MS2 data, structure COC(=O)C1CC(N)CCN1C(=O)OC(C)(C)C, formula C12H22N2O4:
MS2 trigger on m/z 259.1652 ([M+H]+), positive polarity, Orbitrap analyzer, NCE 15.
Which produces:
82.065 3
142.086 28
159.113 100
203.103 10
